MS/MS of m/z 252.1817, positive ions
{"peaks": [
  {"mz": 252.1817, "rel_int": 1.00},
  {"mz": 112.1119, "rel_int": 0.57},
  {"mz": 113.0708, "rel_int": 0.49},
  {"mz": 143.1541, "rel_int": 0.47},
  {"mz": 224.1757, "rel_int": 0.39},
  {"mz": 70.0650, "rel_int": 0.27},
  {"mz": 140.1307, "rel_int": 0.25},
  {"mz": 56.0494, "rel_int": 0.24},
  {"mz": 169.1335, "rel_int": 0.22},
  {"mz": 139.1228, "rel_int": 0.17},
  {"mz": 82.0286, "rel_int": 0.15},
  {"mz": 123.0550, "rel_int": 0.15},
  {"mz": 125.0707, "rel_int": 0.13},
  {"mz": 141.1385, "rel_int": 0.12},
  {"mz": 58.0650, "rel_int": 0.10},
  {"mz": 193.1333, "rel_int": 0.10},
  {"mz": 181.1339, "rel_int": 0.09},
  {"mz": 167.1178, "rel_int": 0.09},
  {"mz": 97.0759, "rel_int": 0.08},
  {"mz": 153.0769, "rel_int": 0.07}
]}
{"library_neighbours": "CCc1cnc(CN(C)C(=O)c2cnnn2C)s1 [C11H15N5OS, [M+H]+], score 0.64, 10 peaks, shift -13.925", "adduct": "[M+H]+", "formula": "C12H21N5O", "smiles": "CC(C)C1CN(C)CCN1C(=O)c1cnnn1C", "instrument": "Orbitrap ID-X", "collision_energy": "NCE 20%"}
